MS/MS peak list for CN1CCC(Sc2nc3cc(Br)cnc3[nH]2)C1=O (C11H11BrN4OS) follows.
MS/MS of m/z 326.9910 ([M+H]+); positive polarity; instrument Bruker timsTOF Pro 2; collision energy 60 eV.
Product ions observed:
92.037  39; 98.060  44 <C5H8NO+>; 119.049  23; 151.020  100; 170.955  25; 197.967  61 <C6H5BrN3+>; 221.966  23; 229.939  24 <C6H5BrN3S+>
